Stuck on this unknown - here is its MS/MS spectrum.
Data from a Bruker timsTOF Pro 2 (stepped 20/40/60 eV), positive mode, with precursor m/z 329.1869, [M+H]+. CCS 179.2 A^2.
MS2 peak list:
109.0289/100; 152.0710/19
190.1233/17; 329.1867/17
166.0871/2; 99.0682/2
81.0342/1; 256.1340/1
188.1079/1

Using [M+H]+, the arithmetic 329.1869 - 1.0073 gives 328.1796 Da for M.
Candidates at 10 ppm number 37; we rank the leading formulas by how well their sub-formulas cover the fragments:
C13H25N6O2P +6.0 ppm, 100%
C19H24N2O3 +2.8 ppm, 99%
C12H21FN8O2 +7.5 ppm, 99%
C16H25FN2O4 -0.6 ppm, 97%
C16H28N2O3S -7.4 ppm, 97%
Tied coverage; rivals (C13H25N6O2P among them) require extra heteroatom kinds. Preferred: C19H24N2O3, +2.8 ppm, RDBE 9.
Here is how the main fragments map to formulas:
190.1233 C12H16NO+, loss of C7H9NO2
152.0710 C8H10NO2+, loss of C11H15NO
109.0289 C6H5O2+, loss of C13H20N2O
Portions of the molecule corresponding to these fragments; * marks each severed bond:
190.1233 *CC1OCCN(C)C1c1ccccc1
152.0710 *CN(C)C(=O)c1occc1C
109.0289 *C(=O)c1occc1C
The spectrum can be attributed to N,3-dimethyl-N-{[(2S,3S)-4-methyl-3-phenylmorpholin-2-yl]methyl}furan-2-carboxamide, C19H24N2O3, Cc1ccoc1C(=O)N(C)CC1OCCN(C)C1c1ccccc1.
